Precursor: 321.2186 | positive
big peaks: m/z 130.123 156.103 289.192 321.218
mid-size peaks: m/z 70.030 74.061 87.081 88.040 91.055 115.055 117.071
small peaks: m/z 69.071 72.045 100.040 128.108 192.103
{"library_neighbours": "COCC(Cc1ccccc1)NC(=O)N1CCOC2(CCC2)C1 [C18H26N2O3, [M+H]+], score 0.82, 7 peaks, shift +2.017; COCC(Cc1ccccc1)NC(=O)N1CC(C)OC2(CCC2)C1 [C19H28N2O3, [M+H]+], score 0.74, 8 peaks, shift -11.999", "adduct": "[M+H]+", "formula": "C18H28N2O3", "fragments": "289.192 C17H25N2O2+; 156.103 C8H14NO2+; 130.123 C7H16NO+; 117.071 C9H9+; 70.030 C3H4NO+", "diagnostic_ions": "91.055 = benzyl/tropylium", "rdbe": "6", "smiles": "COCC(Cc1ccccc1)NC(=O)N1CCOC(C(C)C)C1", "instrument": "Bruker timsTOF Pro 2", "collision_energy": "20/40/60 eV combined", "ccs": "176.3"}
